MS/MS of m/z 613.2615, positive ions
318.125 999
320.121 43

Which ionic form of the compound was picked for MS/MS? [2M+Na]+. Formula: C14H21N3O2S. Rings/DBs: 6. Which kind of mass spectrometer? Bruker timsTOF Pro 2. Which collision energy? stepped 20/40/60 eV. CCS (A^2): 252.3.
